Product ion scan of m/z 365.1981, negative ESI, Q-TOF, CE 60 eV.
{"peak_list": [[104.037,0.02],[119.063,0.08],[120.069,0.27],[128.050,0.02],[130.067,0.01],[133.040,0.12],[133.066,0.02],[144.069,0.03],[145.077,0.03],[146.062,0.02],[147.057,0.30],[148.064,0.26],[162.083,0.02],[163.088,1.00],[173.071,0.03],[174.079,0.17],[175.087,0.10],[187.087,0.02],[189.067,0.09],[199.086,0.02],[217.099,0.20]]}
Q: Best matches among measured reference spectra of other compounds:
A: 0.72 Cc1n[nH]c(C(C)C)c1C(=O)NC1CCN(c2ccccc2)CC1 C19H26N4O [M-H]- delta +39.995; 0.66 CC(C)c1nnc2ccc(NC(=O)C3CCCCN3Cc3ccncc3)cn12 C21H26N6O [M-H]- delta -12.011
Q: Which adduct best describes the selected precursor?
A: [M-H]-
Q: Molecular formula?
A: C21H26N4O2
Q: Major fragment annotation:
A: 163.088 C9H11N2O-, 147.057 C8H7N2O-, 120.069 C7H8N2-
Q: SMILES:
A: N(C(C)=O)c1ccc(NC(=O)C2CN(Cc3ccccc3)CC2N)cc1C
Q: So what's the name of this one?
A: 4-amino-1-benzyl-N-(4-acetamido-3-methylphenyl)pyrrolidine-3-carboxamide
